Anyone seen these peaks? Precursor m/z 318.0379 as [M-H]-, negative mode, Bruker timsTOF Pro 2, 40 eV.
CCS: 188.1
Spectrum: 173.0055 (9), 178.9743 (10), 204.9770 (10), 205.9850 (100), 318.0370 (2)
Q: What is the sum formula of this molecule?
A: C14H13N3O2S2
Q: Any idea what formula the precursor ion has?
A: C14H12N3O2S2-
Q: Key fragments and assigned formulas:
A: 205.9850 C8H4N3S2-
Q: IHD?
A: 10
Q: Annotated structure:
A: O=C(CC1CCCO1)Nc1nc2ccc3scnc3c2s1
Q: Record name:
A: N-{3,10-dithia-5,12-diazatricyclo[7.3.0.0,2,6]dodeca-1(9),2(6),4,7,11-pentaen-4-yl}-2-(oxolan-2-yl)acetamide
